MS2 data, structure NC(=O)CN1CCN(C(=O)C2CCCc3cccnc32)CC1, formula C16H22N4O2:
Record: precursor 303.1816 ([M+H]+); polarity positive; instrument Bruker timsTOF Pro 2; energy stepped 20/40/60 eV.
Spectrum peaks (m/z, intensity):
large, over 30%: m/z 117.0577 132.0814 303.1823
medium, 5 to 30%: m/z 99.0922 130.0656 144.1135 160.0760
small, up to 5%: m/z 115.0545 178.0869 203.1182
